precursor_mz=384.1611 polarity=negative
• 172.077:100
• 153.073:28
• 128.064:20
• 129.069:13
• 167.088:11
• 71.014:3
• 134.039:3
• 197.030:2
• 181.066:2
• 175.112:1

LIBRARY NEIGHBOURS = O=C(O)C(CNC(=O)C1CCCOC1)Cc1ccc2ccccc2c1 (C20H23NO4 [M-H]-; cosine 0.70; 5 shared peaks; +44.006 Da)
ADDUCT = [M-H]-
CANDIDATE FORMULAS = C10H24F5N7OS (+0.1 ppm), C16H25FN5O3P (+1.2 ppm), C25H23NO3 (+1.5 ppm), C17H24F5NO3 (+1.9 ppm), C14H26ClF2N5O3 (-2.2 ppm); 83 CHNOPSFCl formulas within 10 ppm
FORMULA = C25H23NO3
FRAGMENTS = 172.077 C11H10NO-; 167.088 C13H11-; 153.073 C12H9-; 128.064 C10H8-; 71.014 C3H3O2-
SMILES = O=C(O)C(CNC(=O)C1C2Cc3ccccc3C21)Cc1ccc2ccccc2c1
INSTRUMENT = Bruker timsTOF Pro 2
COLLISION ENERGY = 60 eV
CCS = 206.1
